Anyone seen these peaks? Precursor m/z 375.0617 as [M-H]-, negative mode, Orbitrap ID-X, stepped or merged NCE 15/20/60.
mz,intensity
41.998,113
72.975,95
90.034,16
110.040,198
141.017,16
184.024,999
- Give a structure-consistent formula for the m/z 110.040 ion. C6H5FN-
- what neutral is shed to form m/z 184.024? C10H6FNO2
- Which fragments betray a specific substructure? 41.998 = cyanate
- Molecular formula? C18H14F2N2O3S
- Give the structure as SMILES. O=C(CSC1CC(=O)N(c2ccc(F)cc2)C1=O)Nc1cccc(F)c1
